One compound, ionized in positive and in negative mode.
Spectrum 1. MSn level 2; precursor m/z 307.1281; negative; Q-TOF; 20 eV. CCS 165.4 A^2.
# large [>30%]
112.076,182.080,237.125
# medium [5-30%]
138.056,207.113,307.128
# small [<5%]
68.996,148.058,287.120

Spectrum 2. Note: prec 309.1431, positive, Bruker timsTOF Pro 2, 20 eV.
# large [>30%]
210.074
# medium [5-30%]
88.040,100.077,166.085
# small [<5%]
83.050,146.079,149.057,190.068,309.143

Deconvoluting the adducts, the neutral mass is 308.1354 from 307.1281 as [M-H]-; 308.1358 from 309.1431 as [M+H]+.
Question: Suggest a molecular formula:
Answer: C13H19F3N2O3
Question: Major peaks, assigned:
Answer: from the [M+H]+ precursor, 210.074 C8H11F3NO2+, 166.085 C7H11F3N+, 100.077 C5H10NO+
Question: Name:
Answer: 4-hydroxy-N-[(1R,5S,6R)-3-oxabicyclo[3.1.0]hexan-6-yl]-4-(trifluoromethyl)azepane-1-carboxamide
Question: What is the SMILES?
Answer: C(F)(F)(F)C1(O)CCCN(C(=O)NC2C3COCC32)CC1
